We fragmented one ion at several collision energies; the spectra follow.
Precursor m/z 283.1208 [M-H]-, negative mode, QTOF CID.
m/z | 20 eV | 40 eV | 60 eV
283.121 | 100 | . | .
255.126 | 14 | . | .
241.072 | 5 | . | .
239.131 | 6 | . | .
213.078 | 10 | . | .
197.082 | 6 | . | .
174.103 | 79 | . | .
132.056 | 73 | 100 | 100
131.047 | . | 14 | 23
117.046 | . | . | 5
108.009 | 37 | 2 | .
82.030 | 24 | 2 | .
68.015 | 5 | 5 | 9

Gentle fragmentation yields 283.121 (C15H15N4O2-) as the main ion, while stronger fragmentation makes 132.056 (C7H6N3-) the main ion.
Which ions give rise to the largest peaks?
255.126 C14H15N4O-, 174.103 C10H12N3-, 132.056 C7H6N3-, 131.047 C7H5N3-, 108.009 C5H2NO2-, 82.030 C4H4NO-
Empirical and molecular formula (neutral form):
C15H16N4O2
Please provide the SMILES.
n1c(NC(=O)Cc2ccon2)n(C(C)C)c2ccccc12
